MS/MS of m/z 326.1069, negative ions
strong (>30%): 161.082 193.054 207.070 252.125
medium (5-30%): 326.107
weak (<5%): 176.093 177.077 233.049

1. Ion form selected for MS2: [M-H]-
2. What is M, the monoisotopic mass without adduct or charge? 327.1154
3. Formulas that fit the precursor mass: C10H20Cl2FN7 (+0.2 ppm), C16H17N5OS (-3.7 ppm), C10H16F3N5O4 (-3.9 ppm); 24 CHNOPSFCl formulas within 5 ppm
4. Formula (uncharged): C16H17N5OS
5. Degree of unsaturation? 11
6. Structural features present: amide; thioether; benzene ring
7. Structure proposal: CC(C)c1nnc2ccc(SCC(=O)Nc3ccccc3)nn12
8. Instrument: Orbitrap ID-X
9. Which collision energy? 20% (normalized)
